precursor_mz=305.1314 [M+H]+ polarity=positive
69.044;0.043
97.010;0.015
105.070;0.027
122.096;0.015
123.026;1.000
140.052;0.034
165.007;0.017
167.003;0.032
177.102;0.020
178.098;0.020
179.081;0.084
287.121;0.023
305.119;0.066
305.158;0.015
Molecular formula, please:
C16H20N2O2S
Can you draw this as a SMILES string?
O=C(NCCc1ccccc1)NCCC(O)c1ccsc1
Instrument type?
Orbitrap ID-X
Which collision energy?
NCE 30%
